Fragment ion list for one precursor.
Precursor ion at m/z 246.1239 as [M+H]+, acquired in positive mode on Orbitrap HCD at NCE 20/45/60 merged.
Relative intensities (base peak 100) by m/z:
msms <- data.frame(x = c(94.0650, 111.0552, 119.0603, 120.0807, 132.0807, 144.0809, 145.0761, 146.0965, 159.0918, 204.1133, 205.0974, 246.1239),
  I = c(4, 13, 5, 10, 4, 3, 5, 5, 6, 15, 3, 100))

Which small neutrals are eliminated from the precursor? C2H2O (ketene) to 204.1133
Elemental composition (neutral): C13H15N3O2
Any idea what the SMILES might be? CC(=O)Nc1ccc(C2=NNC(=O)CC2C)cc1
